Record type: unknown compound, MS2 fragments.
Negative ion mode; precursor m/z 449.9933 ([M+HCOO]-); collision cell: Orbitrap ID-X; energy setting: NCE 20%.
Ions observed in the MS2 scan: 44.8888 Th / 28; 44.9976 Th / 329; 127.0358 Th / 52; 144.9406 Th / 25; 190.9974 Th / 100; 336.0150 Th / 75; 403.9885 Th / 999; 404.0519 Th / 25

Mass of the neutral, [M+HCOO]- basis: 449.9933 - 44.9982 = 404.9951 Da
Allowing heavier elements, C14H14BrF2N3O2S fits at -1.8 ppm (RDBE 8).
Breaking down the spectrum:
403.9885 C14H13BrF2N3O2S-, loss of formic acid from the adduct (CH2O2)
127.0358 C7H5F2-, loss of C8H10BrN3O4S
Likely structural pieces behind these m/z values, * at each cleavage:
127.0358 *Cc1cc(F)ccc1F
The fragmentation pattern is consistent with O=S(=O)(Cc1cc(F)ccc1F)N1CC(Cn2cc(Br)cn2)C1, formula C14H14BrF2N3O2S.
